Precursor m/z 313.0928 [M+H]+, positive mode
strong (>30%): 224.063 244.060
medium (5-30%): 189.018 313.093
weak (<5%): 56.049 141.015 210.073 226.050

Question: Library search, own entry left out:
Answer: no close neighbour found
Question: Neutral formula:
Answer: C13H14F2N4OS
Question: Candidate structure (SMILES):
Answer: CC(C(N)=S)C(O)(Cn1cncn1)c1cc(F)ccc1F
Question: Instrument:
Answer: Orbitrap ID-X
Question: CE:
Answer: NCE 15%
